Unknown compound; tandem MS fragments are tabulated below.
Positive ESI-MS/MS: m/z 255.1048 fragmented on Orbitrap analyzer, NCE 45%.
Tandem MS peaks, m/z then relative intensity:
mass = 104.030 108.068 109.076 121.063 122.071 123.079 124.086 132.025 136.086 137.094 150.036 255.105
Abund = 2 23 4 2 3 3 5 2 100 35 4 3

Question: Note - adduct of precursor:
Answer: [M+H]+
Question: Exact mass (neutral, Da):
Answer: 254.0979
Question: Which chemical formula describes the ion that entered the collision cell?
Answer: C11H13F2N4O+
Question: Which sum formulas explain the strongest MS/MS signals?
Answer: 137.094 C7H11N3+; 136.086 C7H10N3+; 124.086 C6H10N3+; 109.076 C6H9N2+; 108.068 C6H8N2+
Question: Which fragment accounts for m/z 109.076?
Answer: C6H9N2+
Question: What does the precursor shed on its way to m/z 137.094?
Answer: C4H2F2NO
Question: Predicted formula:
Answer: C11H12F2N4O
Question: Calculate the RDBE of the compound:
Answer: 7
Question: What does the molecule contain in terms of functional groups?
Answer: aniline nitrogen; pyrimidine
Question: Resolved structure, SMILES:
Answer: C(Nc1cc(CC)ncn1)c1cc(C(F)F)on1
